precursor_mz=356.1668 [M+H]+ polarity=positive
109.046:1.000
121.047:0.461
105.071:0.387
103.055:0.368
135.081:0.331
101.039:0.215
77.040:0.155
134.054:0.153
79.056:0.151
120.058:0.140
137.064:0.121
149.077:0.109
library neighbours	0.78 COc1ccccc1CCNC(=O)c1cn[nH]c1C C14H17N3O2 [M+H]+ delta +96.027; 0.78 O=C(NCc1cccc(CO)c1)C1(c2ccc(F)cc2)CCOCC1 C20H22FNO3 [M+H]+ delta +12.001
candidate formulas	C21H22FNO3 (+3.2 ppm), C12H27FN5O2PS (-3.3 ppm), C14H19F2N7O2 (+7.6 ppm), C15H27ClFNO5 (+9.4 ppm); 52 CHNOPSFCl formulas within 10 ppm
formula	C21H22FNO3
fragments	149.077 C10H10F+; 137.064 C8H8FN+; 134.054 C9H7F+; 121.047 C8H6F+; 109.046 C7H6F+
diagnostic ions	109.046 = fluorobenzyl
groups	amide, methoxy, benzene ring, aryl fluoride
smiles	COc1ccc2c(c1)CC(C(=O)NCC1(c3ccc(F)cc3)CC1)CO2
instrument	Bruker timsTOF Pro 2
collision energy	60 eV
ccs	181.7
